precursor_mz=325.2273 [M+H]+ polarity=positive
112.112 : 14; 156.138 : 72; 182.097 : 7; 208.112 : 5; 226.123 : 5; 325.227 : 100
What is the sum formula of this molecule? C21H28N2O
Can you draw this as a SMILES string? OC(CN1CCCCCC1)CN(c1ccccc1)c1ccccc1
Molecule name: 1-(1-azepanyl)-3-(diphenylamino)-2-propanol
Which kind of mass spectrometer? Orbitrap ID-X
Collision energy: NCE 20
